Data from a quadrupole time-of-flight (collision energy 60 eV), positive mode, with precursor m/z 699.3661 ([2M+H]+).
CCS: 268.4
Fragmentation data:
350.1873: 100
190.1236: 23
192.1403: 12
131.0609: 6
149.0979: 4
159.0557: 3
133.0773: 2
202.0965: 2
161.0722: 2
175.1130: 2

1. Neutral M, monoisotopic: 349.1790
2. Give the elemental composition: C21H23N3O2
3. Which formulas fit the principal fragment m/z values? 350.1873 C21H24N3O2+, 192.1403 C12H18NO+, 190.1236 C12H16NO+, 149.0979 C10H13O+, 131.0609 C8H7N2+
4. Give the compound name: 1-(6-methoxy-1,3-dimethyl-1,2,3,4-tetrahydroisoquinolin-2-yl)-2-{1H-pyrrolo[2,3-b]pyridin-3-yl}ethan-1-one
5. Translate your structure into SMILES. COc1ccc2c(c1)CC(C)N(C(=O)Cc1c[nH]c3ncccc13)C2C
